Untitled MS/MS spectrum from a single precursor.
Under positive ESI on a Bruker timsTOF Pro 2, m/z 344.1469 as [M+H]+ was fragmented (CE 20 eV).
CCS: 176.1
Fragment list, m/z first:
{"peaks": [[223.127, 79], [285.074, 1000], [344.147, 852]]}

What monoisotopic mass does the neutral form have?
343.1388
Annotated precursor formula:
C15H26N3O2S2+
Fragment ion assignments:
285.074 C12H17N2O2S2+, 223.127 C12H19N2S+
Peak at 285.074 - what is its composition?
C12H17N2O2S2+
What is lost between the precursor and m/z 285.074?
C3H9N
Identify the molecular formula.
C15H25N3O2S2
Degree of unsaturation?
5
Which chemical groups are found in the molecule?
sulfonamide; piperidine; thiazole
SMILES:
CC(C)NS(=O)(=O)N1CCCC(c2nc3c(s2)CCCC3)C1
